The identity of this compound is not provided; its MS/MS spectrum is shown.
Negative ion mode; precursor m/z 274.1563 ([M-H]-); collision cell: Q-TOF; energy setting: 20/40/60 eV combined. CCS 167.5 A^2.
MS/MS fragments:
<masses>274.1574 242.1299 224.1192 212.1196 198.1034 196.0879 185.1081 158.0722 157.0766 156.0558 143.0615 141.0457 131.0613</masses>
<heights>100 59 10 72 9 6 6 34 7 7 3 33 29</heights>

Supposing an [M-H]- ion, M works out to 274.1563 + 1.0073 = 275.1636 Da.
We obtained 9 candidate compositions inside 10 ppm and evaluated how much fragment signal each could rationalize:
C15H21N3O2 +0.7 ppm, 92%
C8H21N9S -1.8 ppm, 0%
C12H22FN3O3 -3.4 ppm, 48%
C10H21F4N3O +5.5 ppm, 5%
C8H18FN9O +6.3 ppm, 64%
C15H21N3O2 (+0.7 ppm, RDBE 7) gives the best fit to the product ions.
Diagnostic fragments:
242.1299 C14H16N3O-, loss of methanol (CH4O)
212.1196 C13H14N3-, loss of C2H6O2
158.0722 C9H8N3-, loss of C6H12O2
141.0457 C9H5N2-, loss of C6H15NO2
131.0613 C8H7N2-, loss of C7H13NO2
Candidate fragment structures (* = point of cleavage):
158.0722 *Nc1ncnc2c(C)cccc12
141.0457 *c1ncnc2c(C)cccc12
131.0613 *c1ncnc2c(*)cccc12
Answer: C15H21N3O2, COCC(C)(CCO)Nc1ncnc2c(C)cccc12
